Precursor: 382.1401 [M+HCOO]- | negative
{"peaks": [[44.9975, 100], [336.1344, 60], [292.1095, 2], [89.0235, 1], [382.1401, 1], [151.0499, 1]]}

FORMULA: C19H19N3O3
FRAGMENTS: 336.1344 C19H18N3O3-
GROUPS: amide, benzene ring, pyridine
SMILES: Cc1ccc(-c2nc(CCNC(=O)c3ccc(=O)n(C)c3)co2)cc1
INSTRUMENT: Orbitrap ID-X
COLLISION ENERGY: NCE 15
